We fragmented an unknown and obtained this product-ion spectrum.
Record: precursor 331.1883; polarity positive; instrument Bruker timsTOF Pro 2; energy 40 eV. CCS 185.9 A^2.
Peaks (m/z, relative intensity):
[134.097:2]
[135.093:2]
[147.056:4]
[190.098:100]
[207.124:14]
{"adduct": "[M+H]+", "precursor_ion": "C16H23N6O2+", "fragments": "207.124 C10H15N4O+, 190.098 C10H12N3O+, 147.056 C8H7N2O+", "formula": "C16H22N6O2", "rdbe": "9", "smiles": "NC(=O)c1cc(C2CCCN(Cc3nnc(C4CCC4)o3)C2)n[nH]1"}
